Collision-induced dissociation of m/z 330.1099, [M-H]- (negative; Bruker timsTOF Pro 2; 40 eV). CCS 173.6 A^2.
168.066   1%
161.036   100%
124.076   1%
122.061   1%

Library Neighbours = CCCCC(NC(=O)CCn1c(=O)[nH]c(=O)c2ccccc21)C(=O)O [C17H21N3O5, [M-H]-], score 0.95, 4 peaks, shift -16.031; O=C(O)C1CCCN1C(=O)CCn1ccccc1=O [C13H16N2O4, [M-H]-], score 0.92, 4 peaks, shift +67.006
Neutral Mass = 331.1168
Formula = C16H17N3O5
Fragments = 161.036 C8H5N2O2-
Smiles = O=C(O)C1CCCN1C(=O)CCn1c(=O)[nH]c(=O)c2ccccc21
Name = (2R)-1-[3-(2,4-dioxo-1,2,3,4-tetrahydroquinazolin-1-yl)propanoyl]pyrrolidine-2-carboxylic acid
